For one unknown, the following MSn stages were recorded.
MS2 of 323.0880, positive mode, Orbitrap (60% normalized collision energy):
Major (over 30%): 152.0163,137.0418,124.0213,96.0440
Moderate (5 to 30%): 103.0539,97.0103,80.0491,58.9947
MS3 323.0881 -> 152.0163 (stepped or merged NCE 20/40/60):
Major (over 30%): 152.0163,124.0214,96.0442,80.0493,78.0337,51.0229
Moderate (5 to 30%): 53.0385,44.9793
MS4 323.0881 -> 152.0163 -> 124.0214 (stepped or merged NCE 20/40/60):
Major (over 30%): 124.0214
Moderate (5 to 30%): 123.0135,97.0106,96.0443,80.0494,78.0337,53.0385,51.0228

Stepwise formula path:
C15H19N2O2S2+ -(C8H13NOS)-> C7H6NOS+ -(CO)-> C6H6NS+
Q: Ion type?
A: [M+H]+
Q: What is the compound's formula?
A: C15H18N2O2S2
Q: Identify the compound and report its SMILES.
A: C(=O)(NCC(C)(O)Cc1ccsc1)c1cccnc1SC
